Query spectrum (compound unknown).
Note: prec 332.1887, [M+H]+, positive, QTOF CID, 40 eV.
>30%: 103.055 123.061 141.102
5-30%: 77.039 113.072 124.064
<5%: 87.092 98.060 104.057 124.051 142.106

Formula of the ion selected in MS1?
C17H23FN5O+
MS2 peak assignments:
141.102 C7H13N2O+, 123.061 C8H8F+, 113.072 C5H9N2O+, 103.055 C8H7+, 77.039 C6H5+
What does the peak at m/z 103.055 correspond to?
C8H7+
Mass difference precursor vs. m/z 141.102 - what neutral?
C10H10FN3
Substructure-indicative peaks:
77.039 = phenyl
State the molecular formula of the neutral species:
C17H22FN5O
Functional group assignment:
amide, tertiary amine, benzene ring, piperazine, aryl fluoride
Tentative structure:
CC(c1ccccc1F)N1CCN(C(=O)CCn2cncn2)CC1
